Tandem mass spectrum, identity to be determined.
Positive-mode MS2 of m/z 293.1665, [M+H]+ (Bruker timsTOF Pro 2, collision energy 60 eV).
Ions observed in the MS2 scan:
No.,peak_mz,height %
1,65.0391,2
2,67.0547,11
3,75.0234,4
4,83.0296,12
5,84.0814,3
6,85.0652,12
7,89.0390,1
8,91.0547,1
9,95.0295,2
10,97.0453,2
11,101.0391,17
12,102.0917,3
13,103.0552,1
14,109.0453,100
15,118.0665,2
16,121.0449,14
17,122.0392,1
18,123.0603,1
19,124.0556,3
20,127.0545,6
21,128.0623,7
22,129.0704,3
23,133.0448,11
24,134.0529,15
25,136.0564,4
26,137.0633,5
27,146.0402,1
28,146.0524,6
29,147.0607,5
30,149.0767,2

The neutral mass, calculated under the [M+H]+ assumption, is 293.1665 - 1.0073 = 292.1592 Da.
Accurate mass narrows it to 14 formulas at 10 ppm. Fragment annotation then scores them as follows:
C9H21FN8S -0.6 ppm, 61%
C16H21FN2O2 +1.8 ppm, 100%
C16H24N2OS -5.9 ppm, 30%
C9H18F2N8O +7.1 ppm, 79%
Fragment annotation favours C16H21FN2O2, with a +1.8 ppm error and RDBE of 7.
Annotated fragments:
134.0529 C9H7F+, loss of C7H15N2O2
121.0449 C8H6F+, loss of C8H16N2O2
109.0453 C7H6F+, loss of C9H16N2O2; fluorobenzyl
101.0391 C8H5+, loss of C8H17FN2O2
85.0652 C5H9O+, loss of C11H13FN2O
Each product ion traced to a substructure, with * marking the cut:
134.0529 *C1(c2cccc(F)c2)CC1
85.0652 *C1CCCOC1
Candidate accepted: O=C(NCC1(c2cccc(F)c2)CC1)NC1CCCOC1, C16H21FN2O2.
